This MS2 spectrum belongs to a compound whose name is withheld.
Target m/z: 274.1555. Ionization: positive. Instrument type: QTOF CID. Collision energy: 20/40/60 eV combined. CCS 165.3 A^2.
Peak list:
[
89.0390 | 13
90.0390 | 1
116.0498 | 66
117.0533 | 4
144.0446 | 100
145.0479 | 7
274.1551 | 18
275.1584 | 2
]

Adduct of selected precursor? [M+H]+. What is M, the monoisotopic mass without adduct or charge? 273.1477. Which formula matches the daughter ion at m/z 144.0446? C9H6NO+. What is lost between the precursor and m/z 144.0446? C6H14N2O. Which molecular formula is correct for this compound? C15H19N3O2. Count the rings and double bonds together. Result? 8. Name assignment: N-[(4-methylmorpholin-2-yl)methyl]-1H-indole-6-carboxamide. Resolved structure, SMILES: CN1CCOC(CNC(=O)c2ccc3cc[nH]c3c2)C1.
